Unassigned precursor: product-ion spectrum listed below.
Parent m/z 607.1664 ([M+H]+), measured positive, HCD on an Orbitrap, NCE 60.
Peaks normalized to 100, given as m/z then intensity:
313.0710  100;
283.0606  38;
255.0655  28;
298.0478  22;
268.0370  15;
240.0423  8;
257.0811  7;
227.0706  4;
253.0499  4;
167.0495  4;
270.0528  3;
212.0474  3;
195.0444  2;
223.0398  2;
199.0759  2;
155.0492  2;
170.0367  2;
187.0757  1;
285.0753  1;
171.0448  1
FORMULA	C28H30O15
SMILES	O(C)c1cc2c(=O)c(-c3ccc4c(c3)OCO4)coc2cc1OC1OC(COC2OCC(O)(CO)C2O)C(O)C(O)C1O
